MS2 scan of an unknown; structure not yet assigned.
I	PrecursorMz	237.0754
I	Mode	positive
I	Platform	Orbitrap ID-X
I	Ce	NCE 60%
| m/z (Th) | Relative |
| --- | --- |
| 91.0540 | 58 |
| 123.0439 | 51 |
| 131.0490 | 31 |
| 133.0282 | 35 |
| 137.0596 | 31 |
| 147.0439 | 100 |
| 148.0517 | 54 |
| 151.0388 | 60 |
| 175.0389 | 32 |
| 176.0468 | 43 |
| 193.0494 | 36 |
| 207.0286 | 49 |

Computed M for [M+H]+: 237.0754 - 1.0073 = 236.0681
Accurate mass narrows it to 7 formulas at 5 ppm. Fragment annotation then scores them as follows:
C10H14F2O2S -0.6 ppm, 62%
C12H12O5 -1.5 ppm, 100%
C8H8F4N4 -1.6 ppm, 19%
C6H13N4O4P +2.9 ppm, 67%
C12H12O5 was retained as the molecular formula: -1.5 ppm, RDBE 7, best fragment agreement.
Taking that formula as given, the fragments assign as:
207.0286 C10H7O5+, loss of C2H6
193.0494 C10H9O4+, loss of C2H4O
176.0468 C10H8O3+, loss of C2H5O2
175.0389 C10H7O3+, loss of C2H6O2
148.0517 C9H8O2+, loss of C3H5O3
147.0439 C9H7O2+, loss of C3H6O3
131.0490 C9H7O+, loss of C3H6O4
Top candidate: Dimethylfraxetin, C12H12O5, SMILES COc1cc2ccc(=O)oc2c(OC)c1OC
Biosynthesis-based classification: Shikimates and Phenylpropanoids / Coumarins / Simple coumarins
